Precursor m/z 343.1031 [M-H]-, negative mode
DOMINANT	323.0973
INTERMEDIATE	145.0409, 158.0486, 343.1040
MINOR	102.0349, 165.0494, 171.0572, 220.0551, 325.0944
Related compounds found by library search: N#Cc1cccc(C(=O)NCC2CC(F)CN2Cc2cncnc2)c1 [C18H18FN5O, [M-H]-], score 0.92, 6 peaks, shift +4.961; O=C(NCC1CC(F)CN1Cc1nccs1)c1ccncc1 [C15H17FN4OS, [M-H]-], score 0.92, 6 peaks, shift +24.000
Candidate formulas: C17H17FN4OS (-1.0 ppm), C10H14F2N10S (+3.5 ppm), C13H23Cl2FN2O3 (+9.9 ppm); 81 CHNOPSFCl formulas within 10 ppm
Identify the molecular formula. C17H17FN4OS
Losses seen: FH (hydrogen fluoride) to 323.0973
Name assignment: 4-cyano-N-{[(2S,4S)-4-fluoro-1-[(1,3-thiazol-2-yl)methyl]pyrrolidin-2-yl]methyl}benzamide
Candidate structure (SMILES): N#Cc1ccc(C(=O)NCC2CC(F)CN2Cc2nccs2)cc1
Instrument: Bruker timsTOF Pro 2
CE: 20 eV
CCS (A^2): 182.9
